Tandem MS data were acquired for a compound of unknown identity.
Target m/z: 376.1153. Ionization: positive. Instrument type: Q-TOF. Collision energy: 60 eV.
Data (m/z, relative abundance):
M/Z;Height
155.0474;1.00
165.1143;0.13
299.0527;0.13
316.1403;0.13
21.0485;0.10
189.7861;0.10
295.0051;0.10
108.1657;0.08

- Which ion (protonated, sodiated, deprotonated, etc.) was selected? [M+Na]+
- What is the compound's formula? C20H19NO5
- What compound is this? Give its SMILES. c12c(C(=O)OC)cccc1N(C(=O)c1ccc3c(c1)OCCO3)CCC2
